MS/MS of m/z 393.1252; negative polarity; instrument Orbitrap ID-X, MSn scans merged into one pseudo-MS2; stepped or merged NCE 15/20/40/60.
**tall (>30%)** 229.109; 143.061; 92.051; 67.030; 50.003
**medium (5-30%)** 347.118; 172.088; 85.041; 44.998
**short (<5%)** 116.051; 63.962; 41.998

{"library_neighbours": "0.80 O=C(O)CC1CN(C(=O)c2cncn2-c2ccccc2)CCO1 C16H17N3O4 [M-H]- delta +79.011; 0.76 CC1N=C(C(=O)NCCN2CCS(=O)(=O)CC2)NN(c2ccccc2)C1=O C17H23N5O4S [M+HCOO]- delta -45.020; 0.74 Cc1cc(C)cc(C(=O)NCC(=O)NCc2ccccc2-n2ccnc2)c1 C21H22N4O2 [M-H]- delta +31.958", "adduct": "[M+HCOO]-", "formula": "C16H20N4O3S", "diagnostic_ions": "41.998 = cyanate", "smiles": "CN(C(=O)NCc1ccccc1-n1ccnc1)C1CCS(=O)(=O)C1"}
